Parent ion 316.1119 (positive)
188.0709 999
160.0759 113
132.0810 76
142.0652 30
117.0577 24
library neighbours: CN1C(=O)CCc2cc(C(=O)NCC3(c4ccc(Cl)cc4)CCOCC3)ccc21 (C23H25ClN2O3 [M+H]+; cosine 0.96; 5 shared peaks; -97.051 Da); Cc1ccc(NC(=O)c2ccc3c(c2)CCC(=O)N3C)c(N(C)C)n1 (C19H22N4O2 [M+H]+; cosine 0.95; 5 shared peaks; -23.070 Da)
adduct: [M+H]+
formula: C16H17N3O2S
fragments: 188.0709 C11H10NO2+; 160.0759 C10H10NO+; 132.0810 C9H10N+
rdbe: 10
name: N,1-dimethyl-2-oxo-N-[(1,3-thiazol-2-yl)methyl]-1,2,3,4-tetrahydroquinoline-6-carboxamide
smiles: CN(Cc1nccs1)C(=O)c1ccc2c(c1)CCC(=O)N2C
instrument: Bruker timsTOF Pro 2
collision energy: 40 eV
ccs: 178.5
